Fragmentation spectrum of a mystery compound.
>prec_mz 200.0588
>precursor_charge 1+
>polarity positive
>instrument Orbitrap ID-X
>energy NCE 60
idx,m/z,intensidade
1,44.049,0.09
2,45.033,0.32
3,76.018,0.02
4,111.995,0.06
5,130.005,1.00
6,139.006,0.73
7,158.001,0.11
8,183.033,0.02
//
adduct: [M+H]+
neutral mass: 199.0512
formula: C8H10ClN3O
class: Pyridines and derivatives / Pyridinecarboxylic acids and derivatives
name: Lazabemide
smiles: NCCNC(=O)c1ccc(Cl)cn1
